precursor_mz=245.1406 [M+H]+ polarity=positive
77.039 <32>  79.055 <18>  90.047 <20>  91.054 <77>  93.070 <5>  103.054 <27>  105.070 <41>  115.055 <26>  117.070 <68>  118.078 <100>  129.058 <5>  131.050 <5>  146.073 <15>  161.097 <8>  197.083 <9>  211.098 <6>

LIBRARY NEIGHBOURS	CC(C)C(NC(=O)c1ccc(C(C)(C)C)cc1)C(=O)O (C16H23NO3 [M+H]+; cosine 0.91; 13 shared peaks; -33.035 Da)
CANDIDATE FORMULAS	C10H17FN4O2 (-0.9 ppm), C13H16N4O (+3.7 ppm), C12H21ClN2O (-3.8 ppm), C7H18F2N4O3 (-5.6 ppm), C8H16F4N4 (+9.1 ppm); 9 CHNOPSFCl formulas within 10 ppm
FORMULA	C13H16N4O
SMILES	CC(C)(C)c1ccc(C(=O)Nc2nnc[nH]2)cc1
NAME	4-tert-butyl-N-(4H-1,2,4-triazol-3-yl)benzamide
INSTRUMENT	Bruker timsTOF Pro 2
COLLISION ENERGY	60 eV
CCS	164.1
